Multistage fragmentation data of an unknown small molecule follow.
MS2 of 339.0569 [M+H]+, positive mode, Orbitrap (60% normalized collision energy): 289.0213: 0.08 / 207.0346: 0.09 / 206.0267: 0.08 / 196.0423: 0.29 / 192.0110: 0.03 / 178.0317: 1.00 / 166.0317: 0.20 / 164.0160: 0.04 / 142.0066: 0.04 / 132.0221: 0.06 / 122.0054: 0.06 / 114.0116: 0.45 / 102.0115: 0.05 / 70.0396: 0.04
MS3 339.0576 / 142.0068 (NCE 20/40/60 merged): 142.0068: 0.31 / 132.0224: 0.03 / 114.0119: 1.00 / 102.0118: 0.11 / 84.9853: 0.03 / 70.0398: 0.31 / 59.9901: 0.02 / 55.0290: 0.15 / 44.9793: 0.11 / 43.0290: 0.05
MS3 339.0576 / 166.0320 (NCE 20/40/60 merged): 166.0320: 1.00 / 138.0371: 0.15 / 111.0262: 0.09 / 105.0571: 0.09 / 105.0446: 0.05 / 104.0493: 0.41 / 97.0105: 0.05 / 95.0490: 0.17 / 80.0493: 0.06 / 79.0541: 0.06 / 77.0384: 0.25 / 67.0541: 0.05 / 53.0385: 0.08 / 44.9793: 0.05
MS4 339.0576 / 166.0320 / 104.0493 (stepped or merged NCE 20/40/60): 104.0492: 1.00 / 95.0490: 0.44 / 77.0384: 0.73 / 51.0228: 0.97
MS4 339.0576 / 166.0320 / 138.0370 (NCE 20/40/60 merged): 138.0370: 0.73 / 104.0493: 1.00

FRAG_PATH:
C13H15N4O3S2+, minus C9H11NO2S gives C4H4N3OS+
C13H15N4O3S2+, minus C5H7N3O2S gives C8H8NOS+, minus CH2OS gives C7H6N+
C13H15N4O3S2+, minus C5H7N3O2S gives C8H8NOS+, minus CO gives C7H8NS+
formula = C13H14N4O3S2
smiles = C1CCc2c1sc(NC(=O)CSc1ncn[nH]1)c2C(=O)OC
